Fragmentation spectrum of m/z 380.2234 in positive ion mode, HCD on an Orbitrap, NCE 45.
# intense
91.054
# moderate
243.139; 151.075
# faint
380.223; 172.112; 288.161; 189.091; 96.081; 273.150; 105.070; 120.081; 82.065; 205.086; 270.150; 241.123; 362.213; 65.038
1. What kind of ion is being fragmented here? [M+H]+
2. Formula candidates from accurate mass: C14H30FN7O2S (-1.2 ppm), C17H35ClN3O2P (+1.5 ppm), C24H29NO3 (+3.6 ppm), C13H29N7O6 (-4.8 ppm); 20 CHNOPSFCl formulas within 5 ppm
3. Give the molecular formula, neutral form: C24H29NO3
4. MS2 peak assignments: 288.161 C17H22NO3+; 243.139 C16H19O2+; 172.112 C12H14N+; 151.075 C9H11O2+; 91.054 C7H7+
5. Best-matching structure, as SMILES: COc1cc2c(cc1OC)C(=O)C(CC1CCN(Cc3ccccc3)CC1)C2
6. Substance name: donepezil
